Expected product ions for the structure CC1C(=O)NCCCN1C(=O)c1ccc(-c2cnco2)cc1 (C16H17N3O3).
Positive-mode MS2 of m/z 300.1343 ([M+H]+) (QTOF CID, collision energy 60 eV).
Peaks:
m_z = [89.039,116.050,117.034,144.045,172.039];
rel_int = [100,27,12,14,34];
label = ["C7H5+","C8H6N+","C8H5O+","C9H6NO+","C10H6NO2+"]
